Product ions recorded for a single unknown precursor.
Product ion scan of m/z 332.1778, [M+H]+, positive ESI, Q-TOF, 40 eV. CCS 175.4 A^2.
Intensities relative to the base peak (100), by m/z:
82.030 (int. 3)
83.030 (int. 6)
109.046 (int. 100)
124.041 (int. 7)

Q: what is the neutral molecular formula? C18H22FN3O2. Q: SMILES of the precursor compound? Cc1noc(C)c1C(=O)N1CCCN(Cc2ccc(F)cc2)CC1.
